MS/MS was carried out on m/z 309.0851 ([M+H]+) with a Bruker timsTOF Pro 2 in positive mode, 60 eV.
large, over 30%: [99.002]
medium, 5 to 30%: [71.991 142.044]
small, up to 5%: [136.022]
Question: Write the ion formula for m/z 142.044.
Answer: C5H8N3S+
Question: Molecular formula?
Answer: C13H16N4OS2
Question: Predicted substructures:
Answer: amide; aniline nitrogen; thioether; benzene ring
Question: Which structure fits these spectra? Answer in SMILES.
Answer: CSc1ccccc1NC(=O)CN(C)c1nnc(C)s1
Question: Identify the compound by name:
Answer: 2-[methyl(5-methyl-1,3,4-thiadiazol-2-yl)amino]-N-[2-(methylsulfanyl)phenyl]acetamide
